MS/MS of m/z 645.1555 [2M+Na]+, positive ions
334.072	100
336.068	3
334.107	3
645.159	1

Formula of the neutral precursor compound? C14H17NO5S
Can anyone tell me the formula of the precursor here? C28H34N2NaO10S2+
MS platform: Bruker timsTOF Pro 2
Energy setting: 20 eV
CCS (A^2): 281.7
